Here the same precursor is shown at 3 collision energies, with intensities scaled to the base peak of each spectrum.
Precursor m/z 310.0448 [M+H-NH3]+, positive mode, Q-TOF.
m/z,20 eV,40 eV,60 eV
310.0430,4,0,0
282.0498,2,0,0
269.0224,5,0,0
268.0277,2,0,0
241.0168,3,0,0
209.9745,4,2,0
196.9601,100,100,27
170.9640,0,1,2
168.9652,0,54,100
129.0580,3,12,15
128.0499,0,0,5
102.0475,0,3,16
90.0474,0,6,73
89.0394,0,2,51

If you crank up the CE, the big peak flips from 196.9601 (C8H6BrO+) to 168.9652 (C7H6Br+).
- Which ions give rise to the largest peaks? 196.9601 C8H6BrO+; 168.9652 C7H6Br+; 102.0475 C8H6+; 90.0474 C7H6+; 89.0394 C7H5+
- Write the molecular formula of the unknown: C14H19BrN2O2
- Identify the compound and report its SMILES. CCCCN(CC(N)=O)C(=O)c1ccc(Br)cc1C
